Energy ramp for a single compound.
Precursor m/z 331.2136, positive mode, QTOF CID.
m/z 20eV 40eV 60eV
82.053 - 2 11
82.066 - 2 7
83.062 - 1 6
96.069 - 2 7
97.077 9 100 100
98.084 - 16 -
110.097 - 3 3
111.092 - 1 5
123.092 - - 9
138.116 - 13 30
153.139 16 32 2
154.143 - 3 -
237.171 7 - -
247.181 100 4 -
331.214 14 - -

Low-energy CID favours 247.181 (C15H23N2O+), whereas high-energy CID favours 97.077 (C5H9N2+).
1. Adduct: [M+H]+
2. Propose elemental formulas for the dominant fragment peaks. 247.181 C15H23N2O+; 153.139 C9H17N2+; 138.116 C8H14N2+; 97.077 C5H9N2+; 82.053 C4H6N2+
3. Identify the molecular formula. C18H26N4O2
4. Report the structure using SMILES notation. Cc1noc(C2CN(CC(C)(C)Oc3ccccc3)CCN2C)n1
5. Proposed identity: 1-methyl-2-(3-methyl-1,2,4-oxadiazol-5-yl)-4-(2-methyl-2-phenoxypropyl)piperazine
